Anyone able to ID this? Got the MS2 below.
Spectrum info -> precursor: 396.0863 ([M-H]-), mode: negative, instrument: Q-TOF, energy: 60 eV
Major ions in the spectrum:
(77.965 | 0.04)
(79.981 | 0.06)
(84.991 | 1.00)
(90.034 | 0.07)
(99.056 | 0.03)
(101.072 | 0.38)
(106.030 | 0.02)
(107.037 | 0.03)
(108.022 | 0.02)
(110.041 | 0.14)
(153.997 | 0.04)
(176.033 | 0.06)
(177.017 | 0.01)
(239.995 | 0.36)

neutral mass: 397.0919
fragments: 239.995 C7H5F3NO3S-, 153.997 C6H4NO2S-, 101.072 C4H9N2O-, 84.991 CF3O-, 79.981 H2NO2S-, 77.965 NO2S-
formula: C14H18F3N3O5S
smiles: CNC(=O)CN(C)C(=O)CCNS(=O)(=O)c1ccc(OC(F)(F)F)cc1
